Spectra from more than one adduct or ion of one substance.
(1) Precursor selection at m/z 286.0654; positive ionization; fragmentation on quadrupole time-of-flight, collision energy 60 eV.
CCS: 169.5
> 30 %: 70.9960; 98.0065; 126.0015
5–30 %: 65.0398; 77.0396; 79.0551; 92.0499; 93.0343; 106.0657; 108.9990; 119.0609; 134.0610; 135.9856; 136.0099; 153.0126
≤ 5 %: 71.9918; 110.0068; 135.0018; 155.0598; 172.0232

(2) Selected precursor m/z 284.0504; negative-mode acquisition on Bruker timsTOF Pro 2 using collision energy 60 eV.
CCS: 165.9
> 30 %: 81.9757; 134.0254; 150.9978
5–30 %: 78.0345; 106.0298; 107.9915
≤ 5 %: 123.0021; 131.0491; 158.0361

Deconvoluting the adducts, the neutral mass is 285.0581 from 286.0654 as [M+H]+; 285.0577 from 284.0504 as [M-H]-.
FORMULA: C14H11N3O2S
FRAGMENTS: from the [M-H]- precursor, 150.9978 C6H3N2OS-; 134.0254 C7H4NO2-; 123.0021 C5H3N2S-; 106.0298 C6H4NO-; 78.0345 C5H4N-
SMILES: CC(=O)Nc1ccc(Oc2ncnc3ccsc23)cc1
NAME: N-(4-{thieno[3,2-d]pyrimidin-4-yloxy}phenyl)acetamide
